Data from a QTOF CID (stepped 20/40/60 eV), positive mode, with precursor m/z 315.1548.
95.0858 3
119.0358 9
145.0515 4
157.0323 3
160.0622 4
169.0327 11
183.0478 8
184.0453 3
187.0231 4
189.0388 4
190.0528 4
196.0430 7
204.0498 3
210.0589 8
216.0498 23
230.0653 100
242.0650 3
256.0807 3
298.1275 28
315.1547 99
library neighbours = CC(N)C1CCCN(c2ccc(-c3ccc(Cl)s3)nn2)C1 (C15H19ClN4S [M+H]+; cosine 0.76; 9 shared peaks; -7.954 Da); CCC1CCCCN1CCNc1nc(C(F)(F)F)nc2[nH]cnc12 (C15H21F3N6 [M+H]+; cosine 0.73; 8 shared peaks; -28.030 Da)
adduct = [M+H]+
candidate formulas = C17H27ClOS (+1.3 ppm), C13H17F3N6 (+2.7 ppm), C15H18N6O2 (-5.1 ppm), C18H22N2OS (+7.1 ppm), C20H23FS (-9.3 ppm); 38 CHNOPSFCl formulas within 10 ppm
formula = C13H17F3N6
groups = primary amine, piperidine, imidazole, pyrimidine, trifluoromethyl
smiles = [nH]1cnc2c(N3CCC(C)C(CN)C3)nc(C(F)(F)F)nc12
name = 1-{4-methyl-1-[2-(trifluoromethyl)-9H-purin-6-yl]piperidin-3-yl}methanamine
